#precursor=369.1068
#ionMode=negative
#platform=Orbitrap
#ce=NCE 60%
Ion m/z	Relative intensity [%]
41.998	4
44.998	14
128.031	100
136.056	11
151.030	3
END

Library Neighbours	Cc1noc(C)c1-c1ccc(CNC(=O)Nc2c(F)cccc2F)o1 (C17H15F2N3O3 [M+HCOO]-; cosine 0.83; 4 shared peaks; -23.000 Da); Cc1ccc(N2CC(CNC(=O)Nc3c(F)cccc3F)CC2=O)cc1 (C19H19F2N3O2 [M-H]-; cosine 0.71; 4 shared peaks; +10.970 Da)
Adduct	[M+HCOO]-
Formula	C16H15F3N2O2
Fragments	41.998 CNO-
Groups	methoxy, urea, benzene ring, aryl fluoride
Smiles	COC(CNC(=O)Nc1c(F)cccc1F)c1cccc(F)c1
